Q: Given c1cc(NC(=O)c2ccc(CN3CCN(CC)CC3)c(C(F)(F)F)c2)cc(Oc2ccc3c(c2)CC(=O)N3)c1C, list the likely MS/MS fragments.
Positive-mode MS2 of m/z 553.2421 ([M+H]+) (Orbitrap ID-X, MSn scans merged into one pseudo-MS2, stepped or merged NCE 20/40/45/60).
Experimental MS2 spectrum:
Abundant:
58.0650	72.0806	97.0760	99.0916	109.0447	112.0995	159.0416	187.0366
